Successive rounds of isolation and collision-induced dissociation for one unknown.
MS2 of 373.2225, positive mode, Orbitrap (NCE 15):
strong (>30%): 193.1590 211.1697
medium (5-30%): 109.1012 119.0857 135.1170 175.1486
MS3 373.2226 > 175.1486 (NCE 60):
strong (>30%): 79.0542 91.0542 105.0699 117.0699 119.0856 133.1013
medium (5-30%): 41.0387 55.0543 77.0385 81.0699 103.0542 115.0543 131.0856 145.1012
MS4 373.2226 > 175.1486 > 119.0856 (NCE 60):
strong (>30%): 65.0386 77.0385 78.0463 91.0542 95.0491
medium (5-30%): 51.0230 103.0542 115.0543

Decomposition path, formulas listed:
C19H33O7+ -(C6H14O7)-> C13H19+ -(C4H8)-> C9H11+
Which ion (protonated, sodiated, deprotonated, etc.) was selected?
[M+H]+
What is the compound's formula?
C19H32O7
Compound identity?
3,5,5-Trimethyl-4-[3-(beta-D-glucopyranosyloxy)butyl]-2-cyclohexene-1-one
Which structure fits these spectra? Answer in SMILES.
CC1=CC(=O)CC(C)(C)C1CCC(C)OC1OC(CO)C(O)C(O)C1O
